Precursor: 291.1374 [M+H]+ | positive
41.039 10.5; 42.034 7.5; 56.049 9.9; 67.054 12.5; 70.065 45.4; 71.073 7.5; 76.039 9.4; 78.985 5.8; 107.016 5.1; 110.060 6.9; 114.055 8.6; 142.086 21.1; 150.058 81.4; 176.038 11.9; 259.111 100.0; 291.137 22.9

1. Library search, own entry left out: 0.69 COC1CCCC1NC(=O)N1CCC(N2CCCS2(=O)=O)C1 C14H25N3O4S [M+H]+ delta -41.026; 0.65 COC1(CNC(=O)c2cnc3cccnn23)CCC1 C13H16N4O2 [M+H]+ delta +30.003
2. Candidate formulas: C12H22N2O4S (+0.3 ppm), C11H20FN4O2P (-2.3 ppm), C13H15FN6O (+3.4 ppm); 12 CHNOPSFCl formulas within 5 ppm
3. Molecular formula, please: C12H22N2O4S
4. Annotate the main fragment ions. 259.111 C11H19N2O3S+; 150.058 C5H12NO2S+; 70.065 C4H8N+
5. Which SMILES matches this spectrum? O=S1(=O)CCN(C(=O)NCC2(OC)CCC2)C(C)C1
6. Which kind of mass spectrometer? Orbitrap ID-X, MSn scans merged into one pseudo-MS2
7. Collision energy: NCE 15/20/40/60 merged
